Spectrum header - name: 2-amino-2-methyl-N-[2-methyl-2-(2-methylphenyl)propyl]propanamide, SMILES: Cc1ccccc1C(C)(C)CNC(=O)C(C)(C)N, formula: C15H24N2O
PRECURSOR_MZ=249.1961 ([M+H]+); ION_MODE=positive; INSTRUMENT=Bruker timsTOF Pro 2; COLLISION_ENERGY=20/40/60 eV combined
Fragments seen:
strong (>30%): 105.070 204.175 [C14H22N+] 164.144 [C11H18N+] 249.196 [C15H25N2O+]
medium (5-30%): 147.117 [C11H15+] 77.038 [C6H5+] 79.054 [C6H7+] 103.055 232.169 [C15H22NO+] 140.108 [C8H14NO+] 119.085 [C9H11+]
weak (<5%): 91.054 [C7H7+] 86.060 [C4H8NO+] 100.076 [C5H10NO+]
CCS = 160.7
